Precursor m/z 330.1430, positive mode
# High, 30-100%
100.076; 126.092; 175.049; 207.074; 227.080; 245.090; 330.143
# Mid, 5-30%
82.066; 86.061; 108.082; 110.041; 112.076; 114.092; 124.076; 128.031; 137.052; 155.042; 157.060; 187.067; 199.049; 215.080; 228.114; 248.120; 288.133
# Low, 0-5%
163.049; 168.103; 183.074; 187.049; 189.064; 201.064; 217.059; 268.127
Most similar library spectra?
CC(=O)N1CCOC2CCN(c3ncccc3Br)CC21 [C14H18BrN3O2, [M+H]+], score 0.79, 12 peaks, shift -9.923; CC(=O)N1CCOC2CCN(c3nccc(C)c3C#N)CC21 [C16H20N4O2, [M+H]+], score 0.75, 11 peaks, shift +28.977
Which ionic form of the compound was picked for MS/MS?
[M+H]+
Exact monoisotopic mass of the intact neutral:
329.1351
Candidate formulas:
C16H22F2NO2P (+0.3 ppm), C10H24FN5O2S2 (+0.5 ppm), C15H18F3N3O2 (+1.9 ppm), C18H17F2N3O (+5.3 ppm); 48 CHNOPSFCl formulas within 10 ppm
State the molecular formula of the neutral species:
C15H18F3N3O2
What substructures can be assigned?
amide, pyridine, piperidine, morpholine, trifluoromethyl
Elucidated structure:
CC(=O)N1CCOC2CCN(c3ncccc3C(F)(F)F)CC21
MS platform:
Bruker timsTOF Pro 2
Which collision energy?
40 eV
Collision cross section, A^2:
162.2
